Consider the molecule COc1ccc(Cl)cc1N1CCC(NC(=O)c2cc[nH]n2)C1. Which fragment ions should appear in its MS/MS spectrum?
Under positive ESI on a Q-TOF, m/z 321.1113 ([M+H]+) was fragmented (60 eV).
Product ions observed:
<mzs>95.0247 99.0003 104.0502 112.0080 125.0033 126.9950 132.0459 139.0189 147.0684 154.0062 159.0685 160.0761 166.0064 167.0140 180.0215 194.0373</mzs>
<intensities>0.37 0.06 0.38 0.07 0.05 0.06 0.08 0.09 0.08 1.00 0.05 0.07 0.06 0.90 0.12 0.65</intensities>
<annotation>"C4H3N2O+" "C5H4Cl+" "C7H6N+" "C6H5Cl+" "" "C6H4ClO+" "C8H6NO+" "" "" "C7H5ClNO+" "" "C10H10NO+" "C8H5ClNO+" "" "C9H7ClNO+" "C10H9ClNO+"</annotation>
Collision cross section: 173.7
